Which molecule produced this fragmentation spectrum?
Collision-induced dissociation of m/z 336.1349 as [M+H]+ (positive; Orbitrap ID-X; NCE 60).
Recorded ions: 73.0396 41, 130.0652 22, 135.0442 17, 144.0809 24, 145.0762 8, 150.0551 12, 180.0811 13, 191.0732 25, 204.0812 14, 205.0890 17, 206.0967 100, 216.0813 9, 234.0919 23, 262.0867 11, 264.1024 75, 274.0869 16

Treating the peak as [M+H]+ leaves a neutral of 336.1349 - 1.0073 = 335.1276 Da.
29 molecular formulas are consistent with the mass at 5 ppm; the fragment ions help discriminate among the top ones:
C10H19FN7O3P +1.6 ppm, 90%
C19H17N3O3 +1.9 ppm, 100%
C9H15F2N9O3 +3.1 ppm, 94%
C13H18N7O2P +5.0 ppm, 96%
Under C19H17N3O3, m/z 274.0869 reads as C18H12NO2+; under C13H18N7O2P it has no valid formula.
Consensus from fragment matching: C19H17N3O3 (+1.9 ppm error, RDBE 13).
Fragment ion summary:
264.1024 C17H14NO2+, loss of C2H4N2O
234.0919 C16H12NO+, loss of C3H6N2O2
206.0967 C15H12N+, loss of C4H6N2O3
191.0732 C14H9N+, loss of C5H9N2O3
144.0809 C10H10N+, loss of C9H8N2O3
130.0652 C9H8N+, loss of C10H10N2O3; indolylmethyl (quinolinium)
73.0396 C2H5N2O+, loss of C17H13NO2
Structural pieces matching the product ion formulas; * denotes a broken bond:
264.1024 *Cc1c(C(*)c2ccc3c(c2)OCO3)[nH]c2ccccc12
130.0652 *Cc1c(*)[nH]c2ccccc12
73.0396 *NC(*)C(N)=O
Solution: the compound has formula C19H17N3O3 and SMILES NC(=O)C1Cc2c([nH]c3ccccc23)C(c2ccc3c(c2)OCO3)N1.
